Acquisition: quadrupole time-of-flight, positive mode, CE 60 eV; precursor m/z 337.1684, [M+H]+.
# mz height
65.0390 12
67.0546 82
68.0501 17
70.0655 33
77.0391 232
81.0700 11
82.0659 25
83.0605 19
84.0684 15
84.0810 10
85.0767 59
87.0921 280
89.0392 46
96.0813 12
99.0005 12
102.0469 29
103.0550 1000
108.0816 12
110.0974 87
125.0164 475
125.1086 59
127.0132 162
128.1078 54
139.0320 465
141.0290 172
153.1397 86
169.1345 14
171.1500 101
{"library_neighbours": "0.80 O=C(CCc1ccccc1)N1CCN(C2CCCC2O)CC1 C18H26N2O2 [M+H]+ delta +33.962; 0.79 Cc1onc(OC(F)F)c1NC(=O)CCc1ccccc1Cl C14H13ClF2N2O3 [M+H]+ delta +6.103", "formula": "C18H25ClN2O2", "precursor_ion": "C18H26ClN2O2+", "fragments": "139.0320 C8H8Cl+, 125.0164 C7H6Cl+, 103.0550 C8H7+, 87.0921 C4H11N2+, 77.0391 C6H5+", "smiles": "O=C(CCc1ccccc1Cl)N1CCN(C2CCCC2O)CC1"}
